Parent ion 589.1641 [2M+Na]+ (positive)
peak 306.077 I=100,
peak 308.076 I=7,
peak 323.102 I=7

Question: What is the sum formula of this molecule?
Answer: C13H17NO4S
Question: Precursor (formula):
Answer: C26H34N2NaO8S2+
Question: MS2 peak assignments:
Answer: 306.077 C13H17NNaO4S+
Question: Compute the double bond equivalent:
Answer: 6
Question: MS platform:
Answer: Bruker timsTOF Pro 2
Question: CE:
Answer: stepped 20/40/60 eV
Question: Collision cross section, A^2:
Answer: 250.1
